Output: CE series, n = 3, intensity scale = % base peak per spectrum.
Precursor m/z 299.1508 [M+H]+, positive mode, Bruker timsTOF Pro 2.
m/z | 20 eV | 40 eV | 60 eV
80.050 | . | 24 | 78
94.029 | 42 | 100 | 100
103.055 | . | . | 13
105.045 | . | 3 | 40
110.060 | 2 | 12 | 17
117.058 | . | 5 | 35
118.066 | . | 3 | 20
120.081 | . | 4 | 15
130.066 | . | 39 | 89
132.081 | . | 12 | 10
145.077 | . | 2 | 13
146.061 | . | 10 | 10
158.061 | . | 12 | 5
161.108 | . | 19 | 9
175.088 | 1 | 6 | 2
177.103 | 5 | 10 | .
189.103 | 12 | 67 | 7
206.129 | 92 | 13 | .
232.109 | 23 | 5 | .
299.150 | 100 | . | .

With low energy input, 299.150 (C16H19N4O2+) is the prominent product ion; with high energy input, 94.029 (C5H4NO+) is.
- Major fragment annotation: 232.109 C12H14N3O2+, 206.129 C11H16N3O+, 189.103 C11H13N2O+, 177.103 C10H13N2O+, 161.108 C10H13N2+, 158.061 C10H8NO+, 146.061 C9H8NO+, 145.077 C9H9N2+
- Neutral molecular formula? C16H18N4O2
- In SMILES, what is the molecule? CN1C(=O)CC(CNC(=O)c2ccc[nH]2)C1c1ccncc1
